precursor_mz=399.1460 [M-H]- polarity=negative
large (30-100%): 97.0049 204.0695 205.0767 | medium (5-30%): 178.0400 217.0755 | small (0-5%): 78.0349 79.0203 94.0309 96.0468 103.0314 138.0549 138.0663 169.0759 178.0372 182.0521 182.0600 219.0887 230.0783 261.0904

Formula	C23H20N4O3
Precursor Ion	C23H19N4O3-
Fragments	217.0755 C15H9N2-; 205.0767 C14H9N2-; 204.0695 C14H8N2-; 178.0372 C8H6N2O3-; 79.0203 C5H3O-
Rdbe	16
Smiles	CN(CC(=O)NCc1ccco1)C(=O)c1cc(-c2cccnc2)nc2ccccc12
Instrument	Bruker timsTOF Pro 2
Collision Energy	60 eV
Ccs	198.0
